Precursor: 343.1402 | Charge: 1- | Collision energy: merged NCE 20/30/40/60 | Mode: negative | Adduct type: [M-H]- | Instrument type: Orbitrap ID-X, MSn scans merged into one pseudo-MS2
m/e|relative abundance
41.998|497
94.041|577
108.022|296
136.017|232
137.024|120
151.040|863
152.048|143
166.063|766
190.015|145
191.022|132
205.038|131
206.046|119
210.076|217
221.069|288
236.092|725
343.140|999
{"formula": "C17H20N4O4", "fragments": "236.092 C12H14NO4-, 210.076 C10H12NO4-, 206.046 C10H8NO4-, 152.048 C8H8O3-, 151.040 C8H7O3-, 94.041 C4H4N3-, 41.998 CNO-", "smiles": "COc1cc(C(=O)NC2CN(c3cnccn3)C2)cc(OC)c1OC"}
